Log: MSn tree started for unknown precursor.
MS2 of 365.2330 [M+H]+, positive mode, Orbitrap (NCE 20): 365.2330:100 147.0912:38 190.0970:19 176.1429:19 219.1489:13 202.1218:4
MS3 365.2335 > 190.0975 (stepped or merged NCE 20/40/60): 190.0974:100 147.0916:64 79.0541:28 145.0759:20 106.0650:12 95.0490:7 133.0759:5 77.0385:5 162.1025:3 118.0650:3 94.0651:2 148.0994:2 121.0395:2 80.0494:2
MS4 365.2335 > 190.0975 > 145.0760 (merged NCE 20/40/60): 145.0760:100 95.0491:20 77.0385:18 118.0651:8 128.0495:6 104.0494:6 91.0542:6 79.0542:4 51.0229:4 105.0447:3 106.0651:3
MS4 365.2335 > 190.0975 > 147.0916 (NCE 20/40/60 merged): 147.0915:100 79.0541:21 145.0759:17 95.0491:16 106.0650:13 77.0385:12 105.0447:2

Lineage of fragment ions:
C22H29N4O+ -(C12H17N)-> C10H12N3O+ -(CH3NO)-> C9H9N2+
C22H29N4O+ -(C12H17N)-> C10H12N3O+ -(CHNO)-> C9H11N2+
{"formula": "C22H28N4O", "smiles": "Cc1ccc(CC2CCCN2C(=O)NC2CCCc3nc(C)ncc32)cc1"}
